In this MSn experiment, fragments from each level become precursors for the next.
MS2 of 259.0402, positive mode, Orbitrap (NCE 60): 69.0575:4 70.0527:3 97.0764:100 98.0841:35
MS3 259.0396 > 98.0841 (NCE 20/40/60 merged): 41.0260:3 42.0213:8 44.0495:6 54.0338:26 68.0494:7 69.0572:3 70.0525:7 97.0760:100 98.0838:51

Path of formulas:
C11H13Cl2N2O+ -(C6H3Cl2O)-> C5H10N2+
Q: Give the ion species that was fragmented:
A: [M+H]+
Q: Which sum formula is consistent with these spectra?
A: C11H12Cl2N2O
Q: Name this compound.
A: Lofexidine
Q: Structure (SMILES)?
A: CC(Oc1c(Cl)cccc1Cl)C1=NCCN1
